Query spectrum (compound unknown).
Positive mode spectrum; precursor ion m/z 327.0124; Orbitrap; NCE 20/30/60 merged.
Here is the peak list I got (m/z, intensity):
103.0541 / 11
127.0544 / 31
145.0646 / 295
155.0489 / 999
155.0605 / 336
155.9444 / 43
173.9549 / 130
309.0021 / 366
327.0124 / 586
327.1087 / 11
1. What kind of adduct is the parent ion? [M+H]+
2. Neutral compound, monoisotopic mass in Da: 326.0055
3. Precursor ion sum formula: C16H12BrN2O+
4. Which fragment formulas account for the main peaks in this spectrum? 309.0021 C16H10BrN2+, 155.9444 C5H3BrN+, 155.0489 C11H7O+
5. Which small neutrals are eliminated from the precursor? H2O (water) to 309.0021
6. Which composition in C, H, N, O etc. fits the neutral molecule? C16H11BrN2O
7. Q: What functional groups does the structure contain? amide; benzene ring; pyridine; aryl bromide
8. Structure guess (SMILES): O=C(Nc1ccc(Br)cn1)c1ccc2ccccc2c1
